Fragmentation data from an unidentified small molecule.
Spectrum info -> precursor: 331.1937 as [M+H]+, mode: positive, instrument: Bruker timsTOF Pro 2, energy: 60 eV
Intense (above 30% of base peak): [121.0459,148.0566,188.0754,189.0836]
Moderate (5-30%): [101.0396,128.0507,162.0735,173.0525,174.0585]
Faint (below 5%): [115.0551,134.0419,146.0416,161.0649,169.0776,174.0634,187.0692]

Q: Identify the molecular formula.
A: C18H23FN4O
Q: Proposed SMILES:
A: Cn1ccnc1C(NC(=O)NC1CCCCC1)c1cccc(F)c1
